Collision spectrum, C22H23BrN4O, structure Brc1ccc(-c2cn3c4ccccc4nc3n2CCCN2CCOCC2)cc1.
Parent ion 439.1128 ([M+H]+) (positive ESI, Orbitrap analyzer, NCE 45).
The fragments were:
big peaks: 128.107
mid-size peaks: 100.075, 324.013, 352.044
